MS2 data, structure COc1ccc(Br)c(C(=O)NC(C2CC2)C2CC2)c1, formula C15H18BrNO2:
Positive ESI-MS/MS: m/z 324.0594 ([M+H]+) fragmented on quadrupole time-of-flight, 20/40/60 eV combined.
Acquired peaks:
67.0543;26 = C5H7+
78.0464;25 = C6H6+
93.0702;14 = C7H9+
95.0859;100 = C7H11+
169.9367;25 = C6H3BrO+
184.9600;23 = C7H6BrO+
212.9552;97 = C8H6BrO2+
324.0597;34 = C15H19BrNO2+
Ion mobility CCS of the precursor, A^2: 163.6
